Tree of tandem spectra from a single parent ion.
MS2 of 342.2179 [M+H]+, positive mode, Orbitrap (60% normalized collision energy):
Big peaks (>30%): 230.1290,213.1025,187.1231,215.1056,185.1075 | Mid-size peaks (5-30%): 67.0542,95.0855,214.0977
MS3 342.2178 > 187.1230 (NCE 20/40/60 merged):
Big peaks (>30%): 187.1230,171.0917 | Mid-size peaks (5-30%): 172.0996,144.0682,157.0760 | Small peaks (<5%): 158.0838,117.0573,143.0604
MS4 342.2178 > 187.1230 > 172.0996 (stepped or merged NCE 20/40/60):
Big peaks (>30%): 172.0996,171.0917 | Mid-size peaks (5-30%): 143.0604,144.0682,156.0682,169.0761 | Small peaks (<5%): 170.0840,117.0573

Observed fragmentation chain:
C20H28N3O2+ -(C8H13NO2)-> C12H15N2+ -(CH3)-> C11H12N2+
1. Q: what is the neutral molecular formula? C20H27N3O2
2. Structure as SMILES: c1(CC)nc2cc(C(=O)NC3CCC(CO)CC3)ccc2nc1CC
